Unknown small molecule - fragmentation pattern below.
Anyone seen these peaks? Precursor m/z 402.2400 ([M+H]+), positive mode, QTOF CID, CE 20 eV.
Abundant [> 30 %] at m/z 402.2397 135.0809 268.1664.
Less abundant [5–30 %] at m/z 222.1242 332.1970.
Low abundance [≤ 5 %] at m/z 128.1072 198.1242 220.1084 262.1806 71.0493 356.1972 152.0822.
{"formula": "C22H31N3O4", "smiles": "CCOC1(c2nc(C3CCCO3)no2)CCN(C(C)c2cccc(OC)c2)CC1"}
